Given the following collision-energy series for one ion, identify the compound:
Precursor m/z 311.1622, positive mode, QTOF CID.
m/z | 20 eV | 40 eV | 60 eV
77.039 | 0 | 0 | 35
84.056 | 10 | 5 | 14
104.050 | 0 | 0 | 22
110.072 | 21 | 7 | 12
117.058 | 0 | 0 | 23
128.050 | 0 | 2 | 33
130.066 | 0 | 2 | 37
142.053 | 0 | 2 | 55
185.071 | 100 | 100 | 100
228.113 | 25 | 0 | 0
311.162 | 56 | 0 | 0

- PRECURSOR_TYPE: [M+H]+
- List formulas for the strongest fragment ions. 228.113 C13H14N3O+, 185.071 C11H9N2O+, 142.053 C9H6N2+, 128.050 C9H6N+, 110.072 C5H8N3+, 84.056 C3H6N3+, 77.039 C6H5+
- Provide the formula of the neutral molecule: C16H18N6O
- Assigned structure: Cc1cn(-c2ccccc2)nc1C(=O)NC(C)c1nncn1C
